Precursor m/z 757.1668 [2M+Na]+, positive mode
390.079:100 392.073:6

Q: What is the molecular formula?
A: C17H18FNO5S
Q: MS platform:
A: Bruker timsTOF Pro 2
Q: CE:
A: 20/40/60 eV combined
Q: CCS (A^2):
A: 261.7
